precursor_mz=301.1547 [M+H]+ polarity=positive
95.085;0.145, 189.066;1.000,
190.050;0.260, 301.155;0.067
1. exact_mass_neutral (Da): 300.1474
2. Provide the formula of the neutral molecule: C17H20N2O3
3. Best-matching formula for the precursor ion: C17H21N2O3+
4. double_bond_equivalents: 9
5. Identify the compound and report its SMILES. C1(NC(=O)c2coc(-c3ccccc3)n2)CCC(CO)CC1
6. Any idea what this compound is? 2-phenyl-N-[(1r,4r)-4-(hydroxymethyl)cyclohexyl]-1,3-oxazole-4-carboxamide
7. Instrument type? Orbitrap ID-X
8. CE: NCE 20%
